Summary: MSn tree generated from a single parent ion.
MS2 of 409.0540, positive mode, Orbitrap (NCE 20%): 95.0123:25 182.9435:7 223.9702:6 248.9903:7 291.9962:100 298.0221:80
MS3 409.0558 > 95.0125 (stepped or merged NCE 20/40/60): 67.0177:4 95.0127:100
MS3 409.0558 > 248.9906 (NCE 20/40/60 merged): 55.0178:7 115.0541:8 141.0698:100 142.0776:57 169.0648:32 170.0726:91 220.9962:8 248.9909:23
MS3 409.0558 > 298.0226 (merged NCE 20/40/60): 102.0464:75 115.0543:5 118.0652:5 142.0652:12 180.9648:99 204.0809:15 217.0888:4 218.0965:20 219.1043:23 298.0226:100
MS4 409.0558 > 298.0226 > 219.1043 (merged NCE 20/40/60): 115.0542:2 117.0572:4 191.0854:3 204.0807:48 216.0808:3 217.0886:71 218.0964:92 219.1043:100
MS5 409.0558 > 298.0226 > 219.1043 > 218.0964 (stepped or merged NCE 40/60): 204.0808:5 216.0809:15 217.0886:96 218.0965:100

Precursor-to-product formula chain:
C21H18BrN2O2+ -(C16H15BrN2)-> C5H3O2+
C21H18BrN2O2+ -(C5H5NO2)-> C16H13BrN+ -(Br)-> C16H13N+ -(H)-> C16H12N+
{"adduct": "[M+H]+", "formula": "C21H17BrN2O2", "name": "N-[2-(4-bromophenyl)-2-(1H-indol-3-yl)ethyl]furan-2-carboxamide", "smiles": "O=C(NCC(c1ccc(Br)cc1)c1c[nH]c2ccccc12)c1ccco1"}
